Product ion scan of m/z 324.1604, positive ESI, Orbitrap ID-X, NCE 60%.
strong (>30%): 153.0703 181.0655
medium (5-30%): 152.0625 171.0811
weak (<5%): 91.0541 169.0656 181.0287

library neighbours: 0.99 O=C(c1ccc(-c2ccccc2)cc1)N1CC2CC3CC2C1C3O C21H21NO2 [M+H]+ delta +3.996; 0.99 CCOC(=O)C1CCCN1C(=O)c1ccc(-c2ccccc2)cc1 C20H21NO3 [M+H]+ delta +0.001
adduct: [M+H]+
neutral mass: 323.1521
formula: C20H21NO3
smiles: COC(=O)C1CCCN(C(=O)c2ccc(-c3ccccc3)cc2)C1
